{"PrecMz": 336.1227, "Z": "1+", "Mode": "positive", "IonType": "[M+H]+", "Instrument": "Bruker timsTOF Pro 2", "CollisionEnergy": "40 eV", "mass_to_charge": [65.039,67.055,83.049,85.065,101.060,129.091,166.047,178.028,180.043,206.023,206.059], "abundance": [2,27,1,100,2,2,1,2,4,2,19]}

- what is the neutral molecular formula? C15H17F4NO3
- Can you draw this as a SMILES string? CC(OCC1CCCO1)C(=O)Nc1cc(C(F)(F)F)ccc1F
